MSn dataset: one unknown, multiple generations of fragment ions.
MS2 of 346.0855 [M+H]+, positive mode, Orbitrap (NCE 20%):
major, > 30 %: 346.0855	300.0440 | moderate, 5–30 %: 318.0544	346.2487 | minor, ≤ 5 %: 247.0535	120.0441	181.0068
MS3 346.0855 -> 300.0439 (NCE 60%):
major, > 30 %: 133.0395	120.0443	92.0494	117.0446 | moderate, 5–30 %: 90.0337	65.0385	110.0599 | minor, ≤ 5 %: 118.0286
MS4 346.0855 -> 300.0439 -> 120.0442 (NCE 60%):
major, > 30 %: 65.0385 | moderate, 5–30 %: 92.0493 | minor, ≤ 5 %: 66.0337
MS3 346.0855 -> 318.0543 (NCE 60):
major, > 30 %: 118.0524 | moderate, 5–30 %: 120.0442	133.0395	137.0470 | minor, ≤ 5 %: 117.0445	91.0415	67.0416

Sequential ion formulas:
C16H16N3O4S+ -(C2H6O)-> C14H10N3O3S+ -(C7H4N2O2S)-> C7H6NO+
C16H16N3O4S+ -(C2H4)-> C14H12N3O4S+
Identify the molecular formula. C16H15N3O4S. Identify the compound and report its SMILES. CCOC(=O)c1ccc(NS(=O)(=O)c2c[nH]c3ncccc23)cc1.
